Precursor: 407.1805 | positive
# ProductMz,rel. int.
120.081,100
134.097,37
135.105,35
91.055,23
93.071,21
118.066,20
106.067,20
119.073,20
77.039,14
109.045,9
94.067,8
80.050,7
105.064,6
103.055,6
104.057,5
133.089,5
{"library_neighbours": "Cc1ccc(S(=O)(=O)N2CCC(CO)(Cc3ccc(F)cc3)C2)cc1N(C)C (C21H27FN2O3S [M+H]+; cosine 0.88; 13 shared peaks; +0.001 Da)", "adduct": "[M+H]+", "candidate_formulas": "C21H27FN2O3S (+1.4 ppm), C32H22 (+2.6 ppm), C15H27ClF4N4O2 (-6.5 ppm); 135 CHNOPSFCl formulas within 10 ppm", "formula": "C21H27FN2O3S", "fragments": "135.105 C9H13N+; 134.097 C9H12N+; 120.081 C8H10N+", "smiles": "N(C)(C)c1cc(S(=O)(=O)N2CCC(O)(Cc3ccccc3F)CC2)ccc1C", "instrument": "Bruker timsTOF Pro 2", "collision_energy": "60 eV", "ccs": "205.3"}
